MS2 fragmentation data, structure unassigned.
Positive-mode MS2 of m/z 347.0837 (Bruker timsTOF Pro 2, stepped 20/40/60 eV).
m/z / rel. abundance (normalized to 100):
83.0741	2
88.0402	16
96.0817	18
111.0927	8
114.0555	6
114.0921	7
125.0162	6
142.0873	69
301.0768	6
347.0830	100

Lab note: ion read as [M+H]+, so M = 347.0837 - 1.0073 = 346.0764 Da.
115 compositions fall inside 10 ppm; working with C14H19ClN2O4S (+2.9 ppm; RDBE 6).
Main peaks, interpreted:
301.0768 C13H18ClN2O2S+, loss of formic acid (or H2O + CO) (CH2O2)
142.0873 C7H12NO2+, loss of C7H8ClNO2S
114.0921 C6H12NO+, loss of C8H8ClNO3S
114.0555 C5H8NO2+, loss of C9H12ClNO2S
111.0927 C6H11N2+, loss of C8H9ClO4S
96.0817 C6H10N+, loss of C8H10ClNO4S
88.0402 C3H6NO2+, loss of C11H14ClNO2S
Likely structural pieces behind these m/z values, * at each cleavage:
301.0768 *CN1CCC(NS(=O)(=O)c2c(C)cccc2Cl)CC1
142.0873 *C1CCN(CC(=O)O)CC1
111.0927 *CN1CCC(N*)CC1
96.0817 *CN1CCC(*)CC1
The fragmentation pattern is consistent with Cc1cccc(Cl)c1S(=O)(=O)NC1CCN(CC(=O)O)CC1, formula C14H19ClN2O4S.
